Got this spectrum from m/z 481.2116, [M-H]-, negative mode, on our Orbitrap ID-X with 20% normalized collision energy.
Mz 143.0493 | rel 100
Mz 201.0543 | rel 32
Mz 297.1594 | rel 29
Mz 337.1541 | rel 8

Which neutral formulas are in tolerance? C22H40ClO7P (-2.4 ppm), C18H36ClFN8S2 (+2.5 ppm), C17H37F2N2O9P (-3.3 ppm), C30H30N2O4 (-3.5 ppm); 117 CHNOPSFCl formulas within 5 ppm. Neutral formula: C30H30N2O4. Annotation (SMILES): O=C(COc1ccc2ccccc2c1)NC1CCCCC1NC(=O)COc1ccc2ccccc2c1.
